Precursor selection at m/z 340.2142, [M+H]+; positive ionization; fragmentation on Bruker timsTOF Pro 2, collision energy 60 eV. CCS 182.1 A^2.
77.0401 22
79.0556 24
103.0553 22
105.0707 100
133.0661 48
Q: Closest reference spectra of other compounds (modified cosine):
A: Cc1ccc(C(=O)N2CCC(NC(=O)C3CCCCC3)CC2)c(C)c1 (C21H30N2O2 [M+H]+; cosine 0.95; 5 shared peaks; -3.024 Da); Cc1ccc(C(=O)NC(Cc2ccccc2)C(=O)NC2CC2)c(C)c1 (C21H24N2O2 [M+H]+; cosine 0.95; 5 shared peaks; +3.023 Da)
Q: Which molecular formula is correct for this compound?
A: C19H25N5O
Q: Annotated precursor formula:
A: C19H26N5O+
Q: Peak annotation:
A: 133.0661 C9H9O+; 105.0707 C8H9+; 103.0553 C8H7+; 77.0401 C6H5+
Q: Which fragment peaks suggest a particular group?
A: 77.0401 = phenyl
Q: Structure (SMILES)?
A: Cc1ccc(C(=O)N2CCN(c3ccnc(N(C)C)n3)CC2)cc1C
